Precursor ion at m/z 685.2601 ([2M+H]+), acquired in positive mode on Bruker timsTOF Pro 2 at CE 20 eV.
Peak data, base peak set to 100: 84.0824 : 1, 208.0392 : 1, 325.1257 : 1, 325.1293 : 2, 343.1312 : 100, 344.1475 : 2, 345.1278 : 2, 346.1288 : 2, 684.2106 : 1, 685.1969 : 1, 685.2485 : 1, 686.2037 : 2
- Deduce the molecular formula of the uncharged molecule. C15H22N2O5S
- Identify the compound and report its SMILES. N(CCOc1ccc(S(C)(=O)=O)cc1)C(=O)N1CCCC(O)C1
